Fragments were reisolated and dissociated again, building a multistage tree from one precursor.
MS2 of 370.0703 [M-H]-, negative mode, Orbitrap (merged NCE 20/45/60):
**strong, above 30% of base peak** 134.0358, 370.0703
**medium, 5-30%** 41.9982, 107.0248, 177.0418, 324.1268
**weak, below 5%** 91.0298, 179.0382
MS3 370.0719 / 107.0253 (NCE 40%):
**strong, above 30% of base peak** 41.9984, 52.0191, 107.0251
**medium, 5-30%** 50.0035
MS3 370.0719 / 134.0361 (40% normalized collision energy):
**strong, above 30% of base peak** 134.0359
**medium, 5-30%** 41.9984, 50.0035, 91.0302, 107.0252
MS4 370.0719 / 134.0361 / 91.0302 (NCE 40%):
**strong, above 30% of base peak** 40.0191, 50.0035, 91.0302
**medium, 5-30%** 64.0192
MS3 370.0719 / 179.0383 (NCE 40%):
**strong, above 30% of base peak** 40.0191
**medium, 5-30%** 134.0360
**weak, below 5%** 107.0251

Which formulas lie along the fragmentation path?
C17H13ClN5O3-, minus C12H10ClN3O2 gives C5H3N2O-
C17H13ClN5O3-, minus C11H9ClN2O2 gives C6H4N3O-, minus CHNO gives C5H3N2-
C17H13ClN5O3-, minus C8H5N3O3 gives C9H8ClN2-
MolecularFormula: C17H14ClN5O3. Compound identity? N-[1-(3-chlorophenyl)-2-oxopyrrolidin-3-yl]-2-oxo-1H,2H,3H-imidazo[4,5-b]pyridine-5-carboxamide. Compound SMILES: O=C(NC1CCN(c2cccc(Cl)c2)C1=O)c1ccc2[nH]c(=O)[nH]c2n1.
